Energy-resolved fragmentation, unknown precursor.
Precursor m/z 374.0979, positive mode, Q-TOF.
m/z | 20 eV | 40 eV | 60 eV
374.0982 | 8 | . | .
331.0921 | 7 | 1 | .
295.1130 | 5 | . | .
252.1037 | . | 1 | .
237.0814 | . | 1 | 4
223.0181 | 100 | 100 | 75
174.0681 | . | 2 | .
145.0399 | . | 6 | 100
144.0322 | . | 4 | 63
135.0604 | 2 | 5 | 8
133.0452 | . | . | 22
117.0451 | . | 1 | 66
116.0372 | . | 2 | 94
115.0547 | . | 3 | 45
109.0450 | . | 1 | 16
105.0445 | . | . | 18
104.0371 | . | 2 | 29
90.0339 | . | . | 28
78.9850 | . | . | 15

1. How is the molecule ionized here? [M+H]+
2. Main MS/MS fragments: 145.0399 C8H5N2O+; 144.0322 C8H4N2O+; 133.0452 C9H6F+; 117.0451 C7H5N2+; 116.0372 C7H4N2+; 115.0547 C9H7+; 109.0450 C7H6F+; 78.9850 CH3O2S+
3. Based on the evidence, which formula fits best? C18H16FN3O3S
4. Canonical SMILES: CS(=O)(=O)c1nc(C(=O)NC2(c3ccccc3F)CC2)c2ccccn12
